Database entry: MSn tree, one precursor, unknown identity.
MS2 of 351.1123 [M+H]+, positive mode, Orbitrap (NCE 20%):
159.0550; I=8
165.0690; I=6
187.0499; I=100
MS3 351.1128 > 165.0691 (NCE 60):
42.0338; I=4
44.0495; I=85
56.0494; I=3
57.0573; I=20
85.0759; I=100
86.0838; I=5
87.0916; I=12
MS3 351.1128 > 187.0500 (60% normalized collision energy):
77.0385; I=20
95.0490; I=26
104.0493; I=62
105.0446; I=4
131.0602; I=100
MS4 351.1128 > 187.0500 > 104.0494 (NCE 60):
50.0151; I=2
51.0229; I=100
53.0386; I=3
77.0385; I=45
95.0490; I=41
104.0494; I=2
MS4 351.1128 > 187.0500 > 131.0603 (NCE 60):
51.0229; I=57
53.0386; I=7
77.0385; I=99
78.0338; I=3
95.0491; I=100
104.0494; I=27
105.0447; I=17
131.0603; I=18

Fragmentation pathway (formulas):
C15H19N4O4S+ -(C10H6N2O2)-> C5H13N2O2S+
C15H19N4O4S+ -(C5H12N2O2S)-> C10H7N2O2+ -(C2O2)-> C8H7N2+
Best-fit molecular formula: C15H18N4O4S. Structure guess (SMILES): CS(=O)(=O)N1CCN(C(=O)Cn2c(=O)cnc3ccccc32)CC1.
